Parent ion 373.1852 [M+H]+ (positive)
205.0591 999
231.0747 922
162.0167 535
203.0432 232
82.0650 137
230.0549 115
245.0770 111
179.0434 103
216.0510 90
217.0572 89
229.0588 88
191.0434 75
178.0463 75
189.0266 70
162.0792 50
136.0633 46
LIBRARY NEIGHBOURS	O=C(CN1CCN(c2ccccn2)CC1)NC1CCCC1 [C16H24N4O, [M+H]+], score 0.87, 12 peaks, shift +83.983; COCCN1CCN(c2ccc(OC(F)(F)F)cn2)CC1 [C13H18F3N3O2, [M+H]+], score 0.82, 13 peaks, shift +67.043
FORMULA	C17H23F3N4O2
FRAGMENTS	231.0747 C10H10F3N2O+, 230.0549 C9H7F3N3O+, 216.0510 C9H7F3N2O+, 205.0591 C8H8F3N2O+, 203.0432 C8H6F3N2O+, 179.0434 C6H6F3N2O+, 162.0167 C6H3F3NO+, 82.0650 C5H8N+
SMILES	C1CN(c2ccc(OC(F)(F)F)cn2)CCN1CC(=O)N1CCCCC1
INSTRUMENT	Bruker timsTOF Pro 2
COLLISION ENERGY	60 eV
CCS	192.3
